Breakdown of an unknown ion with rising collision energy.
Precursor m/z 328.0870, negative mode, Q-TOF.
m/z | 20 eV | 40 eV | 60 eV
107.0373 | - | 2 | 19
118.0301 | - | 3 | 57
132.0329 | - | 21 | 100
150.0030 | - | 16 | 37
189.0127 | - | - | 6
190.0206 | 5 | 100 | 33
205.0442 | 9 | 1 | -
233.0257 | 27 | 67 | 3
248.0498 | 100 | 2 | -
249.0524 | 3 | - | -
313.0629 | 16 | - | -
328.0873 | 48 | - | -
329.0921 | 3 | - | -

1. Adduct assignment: [M-H]-
2. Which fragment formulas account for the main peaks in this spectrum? 313.0629 C14H11N5O2S-; 248.0498 C11H10N3O2S-; 233.0257 C10H7N3O2S-
3. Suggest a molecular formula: C15H15N5O2S
4. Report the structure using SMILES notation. COc1ccc(Nc2nc(C(=O)NCc3ncc[nH]3)cs2)cc1
